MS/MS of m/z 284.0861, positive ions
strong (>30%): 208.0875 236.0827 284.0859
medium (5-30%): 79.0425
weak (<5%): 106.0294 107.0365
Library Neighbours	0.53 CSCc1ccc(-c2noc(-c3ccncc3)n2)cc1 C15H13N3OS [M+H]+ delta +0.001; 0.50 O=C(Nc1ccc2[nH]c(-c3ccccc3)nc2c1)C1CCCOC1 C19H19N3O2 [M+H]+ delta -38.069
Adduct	[M+H]+
Candidate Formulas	C11H16ClF2NO3 (+0.5 ppm), C10H8F3N7 (-1.8 ppm), C15H13N3OS (+3.1 ppm), C16H14NO2P (+9.2 ppm), C8H14FN3O7 (-9.7 ppm); 33 CHNOPSFCl formulas within 10 ppm
Formula	C15H13N3OS
Fragments	236.0827 C14H10N3O+, 208.0875 C13H10N3+, 79.0425 C5H5N+
Smiles	CSCc1cccc(-c2noc(-c3ccncc3)n2)c1
Instrument	Bruker timsTOF Pro 2
Collision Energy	20 eV
